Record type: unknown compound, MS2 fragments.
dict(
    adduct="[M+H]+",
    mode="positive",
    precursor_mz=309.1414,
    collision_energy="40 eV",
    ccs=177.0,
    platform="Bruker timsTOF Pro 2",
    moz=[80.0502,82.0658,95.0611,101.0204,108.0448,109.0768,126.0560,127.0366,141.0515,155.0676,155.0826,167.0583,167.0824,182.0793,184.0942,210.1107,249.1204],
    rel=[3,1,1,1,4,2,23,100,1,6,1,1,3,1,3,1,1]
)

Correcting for [M+H]+, the parent compound comes out at 309.1414 - 1.0073 = 308.1341 Da.
There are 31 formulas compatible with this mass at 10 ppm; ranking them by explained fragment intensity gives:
C11H16N8O3 -1.3 ppm, 100%
C13H19F3N2O3 -2.1 ppm, 100%
C16H18F2N2O2 +1.6 ppm, 99%
Tie-break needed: C16H18F2N2O2 = C11H16N8O3 on fragment coverage. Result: C16H18F2N2O2 (+1.6 ppm, RDBE 8).
Diagnostic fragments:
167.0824 C8H11N2O2+, loss of C8H8F2
155.0676 C9H9F2+, loss of C7H10N2O2
127.0366 C7H5F2+, loss of C9H14N2O2
126.0560 C6H8NO2+, loss of C10H11F2N
108.0448 C6H6NO+, loss of C10H13F2NO
Fragments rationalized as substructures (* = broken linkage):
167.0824 *CN1CC(c2cc(CO)on2)C1
155.0676 *CC(C)c1cc(F)cc(F)c1
127.0366 *C(*)c1cc(F)cc(F)c1
The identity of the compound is CC(CN1CC(c2cc(CO)on2)C1)c1cc(F)cc(F)c1, formula C16H18F2N2O2.
